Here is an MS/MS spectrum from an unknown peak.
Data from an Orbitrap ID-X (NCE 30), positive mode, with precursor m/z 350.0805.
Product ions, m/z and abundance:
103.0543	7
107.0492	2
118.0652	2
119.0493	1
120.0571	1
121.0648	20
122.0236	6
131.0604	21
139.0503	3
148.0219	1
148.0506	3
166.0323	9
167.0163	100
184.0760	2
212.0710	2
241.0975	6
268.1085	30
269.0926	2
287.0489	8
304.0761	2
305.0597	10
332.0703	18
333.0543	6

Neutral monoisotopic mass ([M+H]+): 350.0805 - 1.0073 = 349.0732 Da
Of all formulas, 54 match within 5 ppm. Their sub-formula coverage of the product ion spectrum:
C15H15N3O5S -0.1 ppm, 100%
C13H17F2N3O2S2 +0.6 ppm, 84%
C13H9F2N7O3 -0.8 ppm, 81%
C14H21FNO2PS2 -0.9 ppm, 75%
C10H16ClN7O3S +2.4 ppm, 71%
Under C15H15N3O5S, m/z 241.0975 reads as C14H13N2O2+; under C13H17F2N3O2S2 it has no valid formula.
We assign C15H15N3O5S, which fits the MS/MS peaks best (-0.1 ppm; RDBE = 10).
The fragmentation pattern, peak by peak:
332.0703 C15H14N3O4S+, loss of water (H2O)
305.0597 C14H13N2O4S+, loss of formamide (or NH3 + CO) (CH3NO)
287.0489 C14H11N2O3S+, loss of CH5NO2
167.0163 C8H7O2S+, loss of C7H9N3O3
166.0323 C8H8NOS+, loss of C7H8N2O4
131.0604 C8H7N2+, loss of C7H9NO5S
103.0543 C8H7+, loss of C7H9N3O5S
Pieces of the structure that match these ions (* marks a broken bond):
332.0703 *C(=O)c1cc(C(=O)NCCc2ccc(S(N)(=O)=O)cc2)ccn1
287.0489 *c1cc(C(=O)NCCc2ccc(S(*)(=O)=O)cc2)ccn1
167.0163 *CCc1ccc(S(*)(=O)=O)cc1
103.0543 *CCc1ccc(*)cc1
Assigned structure NS(=O)(=O)c1ccc(CCNC(=O)c2ccnc(C(=O)O)c2)cc1; molecular formula C15H15N3O5S.
